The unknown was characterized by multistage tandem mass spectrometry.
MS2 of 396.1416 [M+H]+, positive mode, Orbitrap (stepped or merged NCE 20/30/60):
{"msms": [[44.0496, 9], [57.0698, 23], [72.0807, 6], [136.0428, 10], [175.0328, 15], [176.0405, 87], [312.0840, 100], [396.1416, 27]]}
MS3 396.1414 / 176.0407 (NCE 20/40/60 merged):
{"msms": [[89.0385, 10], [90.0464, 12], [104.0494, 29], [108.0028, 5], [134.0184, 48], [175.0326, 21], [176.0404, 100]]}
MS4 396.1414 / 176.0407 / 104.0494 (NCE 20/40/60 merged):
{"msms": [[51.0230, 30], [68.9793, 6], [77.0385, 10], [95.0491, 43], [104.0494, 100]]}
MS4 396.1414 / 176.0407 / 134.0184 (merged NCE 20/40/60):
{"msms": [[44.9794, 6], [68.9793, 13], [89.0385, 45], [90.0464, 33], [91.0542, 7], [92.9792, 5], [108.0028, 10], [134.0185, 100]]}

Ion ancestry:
C18H26N3O3S2+, minus C9H18NO3S gives C9H8N2S+, minus CH2N2 gives C8H6S+
FORMULA	C18H25N3O3S2
SMILES	CCC(C)C(=O)Nc1nc(-c2ccc(S(=O)(=O)N(CC)CC)cc2)cs1
NAME	FASN-IN-1
